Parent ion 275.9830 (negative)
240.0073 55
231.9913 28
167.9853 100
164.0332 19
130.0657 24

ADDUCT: [M+Cl]-
FORMULA: C10H8ClNO4
NEUTRAL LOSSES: ClH (hydrogen chloride) to 240.0073
GROUPS: carboxylic acid; benzene ring; aryl chloride
SMILES: O=C(O)CCn1c(=O)oc2cc(Cl)ccc21
INSTRUMENT: Orbitrap ID-X
COLLISION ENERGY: merged NCE 15/20/60
